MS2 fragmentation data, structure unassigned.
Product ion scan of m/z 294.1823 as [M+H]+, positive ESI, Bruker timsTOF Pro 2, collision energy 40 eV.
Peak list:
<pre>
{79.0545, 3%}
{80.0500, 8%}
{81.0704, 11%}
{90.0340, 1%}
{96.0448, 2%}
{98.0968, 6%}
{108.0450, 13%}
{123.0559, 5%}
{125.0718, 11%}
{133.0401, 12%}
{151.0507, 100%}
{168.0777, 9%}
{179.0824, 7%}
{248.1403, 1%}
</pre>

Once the [M+H]+ adduct is accounted for, M = 294.1823 - 1.0073 = 293.1750 Da.
Tolerance 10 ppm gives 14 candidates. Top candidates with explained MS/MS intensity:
C8H23N9OS +1.4 ppm, 84%
C15H23N3O3 +3.7 ppm, 100%
C10H24ClN7O +6.6 ppm, 71%
C8H20FN9O2 +9.0 ppm, 26%
Record: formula C15H23N3O3; mass accuracy +3.7 ppm; RDBE 6; chosen by fragment support.
Consistent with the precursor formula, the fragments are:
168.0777 C7H10N3O2+, loss of C8H14O
151.0507 C7H7N2O2+, loss of C8H17NO
133.0401 C7H5N2O+, loss of C8H19NO2
125.0718 C6H9N2O+, loss of C9H15NO2
108.0450 C6H6NO+, loss of C9H18N2O2
81.0704 C6H9+, loss of C9H15N3O3
80.0500 C5H6N+, loss of C10H18N2O3
This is 3-[(2-ethoxypyridin-4-yl)methyl]-1-(4-hydroxycyclohexyl)urea (C15H23N3O3): CCOc1cc(CNC(=O)NC2CCC(O)CC2)ccn1
Caveat: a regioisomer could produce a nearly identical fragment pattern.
